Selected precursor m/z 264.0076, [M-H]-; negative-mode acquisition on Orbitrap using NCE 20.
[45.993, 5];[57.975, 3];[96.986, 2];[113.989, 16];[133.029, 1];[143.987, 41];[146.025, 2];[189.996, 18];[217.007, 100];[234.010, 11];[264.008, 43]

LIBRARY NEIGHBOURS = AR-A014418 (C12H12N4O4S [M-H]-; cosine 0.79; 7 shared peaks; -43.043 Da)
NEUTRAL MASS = 265.0157
FORMULA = C10H7N3O4S
FRAGMENTS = 217.007 C10H5N2O2S-, 143.987 C3H2N3O2S-, 113.989 C3H2N2OS-
CLASS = Benzene and substituted derivatives / Benzoic acids and derivatives
GROUPS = amide; phenol; nitro; benzene ring; thiazole
SMILES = O=C(Nc1ncc([N+](=O)[O-])s1)c1ccccc1O
NAME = Tizoxanide
